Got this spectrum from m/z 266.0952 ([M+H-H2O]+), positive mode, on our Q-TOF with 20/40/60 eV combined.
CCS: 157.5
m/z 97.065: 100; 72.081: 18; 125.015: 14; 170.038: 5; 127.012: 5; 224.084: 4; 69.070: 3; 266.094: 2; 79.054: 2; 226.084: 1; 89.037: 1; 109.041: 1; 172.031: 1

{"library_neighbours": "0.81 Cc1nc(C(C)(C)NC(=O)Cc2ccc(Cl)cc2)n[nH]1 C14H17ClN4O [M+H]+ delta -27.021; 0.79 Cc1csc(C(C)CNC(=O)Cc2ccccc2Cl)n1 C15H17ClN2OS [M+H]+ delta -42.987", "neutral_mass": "283.0975", "candidate_formulas": "C7H18ClN7OS (+1.0 ppm), C14H18ClNO3 (+3.4 ppm), C8H16F2N5O2P (-8.8 ppm); 30 CHNOPSFCl formulas within 10 ppm", "formula": "C14H18ClNO3", "fragments": "224.084 C12H15ClNO+; 170.038 C8H9ClNO+; 125.015 C7H6Cl+; 97.065 C6H9O+; 72.081 C4H10N+", "diagnostic_ions": "125.015 = chlorobenzyl", "smiles": "CCC(C)(CC(=O)O)NC(=O)Cc1cccc(Cl)c1"}
